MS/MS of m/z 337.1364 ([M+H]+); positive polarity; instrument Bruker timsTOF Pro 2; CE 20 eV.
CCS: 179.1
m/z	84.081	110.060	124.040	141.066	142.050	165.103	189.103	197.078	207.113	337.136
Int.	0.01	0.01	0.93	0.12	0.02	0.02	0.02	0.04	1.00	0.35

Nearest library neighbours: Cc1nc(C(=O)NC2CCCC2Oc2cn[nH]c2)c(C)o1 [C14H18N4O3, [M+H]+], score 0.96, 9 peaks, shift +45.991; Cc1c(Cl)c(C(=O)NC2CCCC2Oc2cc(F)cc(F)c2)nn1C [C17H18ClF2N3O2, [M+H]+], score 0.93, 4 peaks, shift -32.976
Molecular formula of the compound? C17H18F2N2O3
Major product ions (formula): 207.113 C11H15N2O2+, 197.078 C11H11F2O+, 124.040 C6H6NO2+
What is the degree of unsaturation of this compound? 9
Give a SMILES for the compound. Cc1nc(C(=O)NC2CCCC2Oc2cc(F)cc(F)c2)c(C)o1
